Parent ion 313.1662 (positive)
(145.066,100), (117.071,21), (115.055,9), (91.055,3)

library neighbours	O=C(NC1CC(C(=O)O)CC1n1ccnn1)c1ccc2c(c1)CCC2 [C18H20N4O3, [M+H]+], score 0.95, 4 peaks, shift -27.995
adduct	[M+H]+
neutral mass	312.1586
formula	C17H20N4O2
fragments	145.066 C10H9O+, 117.071 C9H9+, 115.055 C9H7+, 91.055 C7H7+
diagnostic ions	91.055 = benzyl/tropylium
groups	amide; methoxy; benzene ring; pyrrolidine
smiles	COC1CC(c2ncn[nH]2)N(C(=O)c2ccc3c(c2)CCC3)C1
instrument	Bruker timsTOF Pro 2
collision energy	40 eV
ccs	175.1
